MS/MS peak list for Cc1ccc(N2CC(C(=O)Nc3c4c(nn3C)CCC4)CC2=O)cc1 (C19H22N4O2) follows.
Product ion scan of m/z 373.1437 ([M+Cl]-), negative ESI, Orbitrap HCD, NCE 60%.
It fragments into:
peak_mz = 174.103 | intensity = 17 | ann = C10H12N3-
peak_mz = 190.098 | intensity = 76 | ann = C10H12N3O-
peak_mz = 218.093 | intensity = 100 | ann = C11H12N3O2-
